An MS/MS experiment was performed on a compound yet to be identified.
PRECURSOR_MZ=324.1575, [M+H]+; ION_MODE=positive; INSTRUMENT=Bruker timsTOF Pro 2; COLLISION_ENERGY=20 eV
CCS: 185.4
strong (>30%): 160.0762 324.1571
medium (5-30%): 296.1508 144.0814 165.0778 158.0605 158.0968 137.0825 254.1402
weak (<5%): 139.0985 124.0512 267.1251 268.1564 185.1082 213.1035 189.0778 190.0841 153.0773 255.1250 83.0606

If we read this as [M+H]+, the neutral should be 324.1575 - 1.0073 = 323.1502 Da.
10 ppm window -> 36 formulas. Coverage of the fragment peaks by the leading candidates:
C13H18FN7O2 -1.2 ppm, 100%
C16H17N7O +2.4 ppm, 100%
C14H22N5O2P -2.7 ppm, 96%
Coverage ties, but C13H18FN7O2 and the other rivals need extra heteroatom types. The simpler C16H17N7O is right (+2.4 ppm; RDBE 12).
Main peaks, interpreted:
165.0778 C7H9N4O+, loss of C9H9N3
139.0985 C6H11N4+, loss of C10H7N3O
137.0825 C6H9N4+, loss of C10H9N3O
Matched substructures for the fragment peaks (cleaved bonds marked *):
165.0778 *C(=O)N1CCn2nc(C)nc2C1
139.0985 *N1CCn2nc(C)nc2C1
137.0825 *N1CCn2nc(C)nc2C1
Output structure Cc1cccc(-n2cc(C(=O)N3CCn4nc(C)nc4C3)nn2)c1, formula C16H17N7O.
